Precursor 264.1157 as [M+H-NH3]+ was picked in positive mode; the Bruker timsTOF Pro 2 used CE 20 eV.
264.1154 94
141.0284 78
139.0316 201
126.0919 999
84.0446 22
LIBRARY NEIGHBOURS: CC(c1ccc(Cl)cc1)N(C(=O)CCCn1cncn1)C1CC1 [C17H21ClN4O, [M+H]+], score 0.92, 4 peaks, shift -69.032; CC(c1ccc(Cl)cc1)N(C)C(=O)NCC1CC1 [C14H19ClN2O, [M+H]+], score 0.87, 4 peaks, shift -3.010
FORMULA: C15H21ClN2O
FRAGMENTS: 139.0316 C8H8Cl+, 126.0919 C7H12NO+
SMILES: c1(Cl)ccccc1C(C)N(C(=O)CCCN)C1CC1
NAME: 4-amino-N-[1-(2-chlorophenyl)ethyl]-N-cyclopropylbutanamide
